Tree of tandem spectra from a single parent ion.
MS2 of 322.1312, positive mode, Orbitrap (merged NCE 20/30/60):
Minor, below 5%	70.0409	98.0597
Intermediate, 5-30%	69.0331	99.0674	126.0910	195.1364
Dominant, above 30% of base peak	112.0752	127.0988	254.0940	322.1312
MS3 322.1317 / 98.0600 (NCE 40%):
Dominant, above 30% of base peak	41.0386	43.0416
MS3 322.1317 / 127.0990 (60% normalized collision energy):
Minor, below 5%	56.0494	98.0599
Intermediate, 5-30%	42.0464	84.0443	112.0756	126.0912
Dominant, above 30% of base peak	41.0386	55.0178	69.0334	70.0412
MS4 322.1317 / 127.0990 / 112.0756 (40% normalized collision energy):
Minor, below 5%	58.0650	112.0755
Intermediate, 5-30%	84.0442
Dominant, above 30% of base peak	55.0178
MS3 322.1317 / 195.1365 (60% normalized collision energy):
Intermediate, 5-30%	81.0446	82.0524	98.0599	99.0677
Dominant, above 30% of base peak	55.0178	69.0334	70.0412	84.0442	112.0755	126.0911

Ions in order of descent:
C16H21ClN3O2+, minus C11H13ClN2O gives C5H8NO+
C16H21ClN3O2+, minus C9H8ClN2O gives C7H13NO+, minus CH3 gives C6H10NO+
C16H21ClN3O2+, minus C6H4ClO gives C10H17N3O+
- Which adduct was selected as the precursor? [M+H]+
- MolecularFormula: C16H20ClN3O2
- Structure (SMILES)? CC(C)(Oc1ccc(Cl)cc1)C(=O)NCCCn1ccnc1
- Chemical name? 2-(4-chlorophenoxy)-N-[3-(1H-imidazol-1-yl)propyl]-2-methylpropanamide
